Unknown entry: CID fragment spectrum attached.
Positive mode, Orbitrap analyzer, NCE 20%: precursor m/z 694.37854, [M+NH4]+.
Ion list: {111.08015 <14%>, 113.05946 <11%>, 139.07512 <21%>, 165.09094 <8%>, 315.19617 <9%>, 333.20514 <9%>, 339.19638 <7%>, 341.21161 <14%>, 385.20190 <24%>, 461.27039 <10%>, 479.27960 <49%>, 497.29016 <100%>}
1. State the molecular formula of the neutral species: C36H52O12
2. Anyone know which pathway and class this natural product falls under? Terpenoids; Triterpenoids
3. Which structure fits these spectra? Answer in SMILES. CC(C)(O)C=CC(=O)C(C)(O)C1C(O)CC2(C)C3CC=C4C(C=C(OC5OC(CO)C(O)C(O)C5O)C(=O)C4(C)C)C3(C)C(=O)CC12C
4. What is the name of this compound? Cucurbitacine I glucoside
5. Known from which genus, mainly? Citrullus
